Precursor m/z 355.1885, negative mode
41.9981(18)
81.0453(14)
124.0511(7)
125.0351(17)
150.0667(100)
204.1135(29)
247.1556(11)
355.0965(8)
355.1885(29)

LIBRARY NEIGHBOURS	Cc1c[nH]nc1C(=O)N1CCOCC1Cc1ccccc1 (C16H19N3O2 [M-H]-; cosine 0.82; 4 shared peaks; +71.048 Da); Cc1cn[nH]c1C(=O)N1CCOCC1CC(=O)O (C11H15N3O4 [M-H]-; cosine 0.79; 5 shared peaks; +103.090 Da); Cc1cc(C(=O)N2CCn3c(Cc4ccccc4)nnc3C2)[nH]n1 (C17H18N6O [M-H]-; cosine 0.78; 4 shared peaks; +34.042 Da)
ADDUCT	[M-H]-
FORMULA	C18H24N6O2
SMILES	Cc1cn[nH]c1C(=O)N1CCN(C(=O)c2[nH]ncc2C)C2CCCCC21
INSTRUMENT	Orbitrap ID-X
COLLISION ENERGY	NCE 30
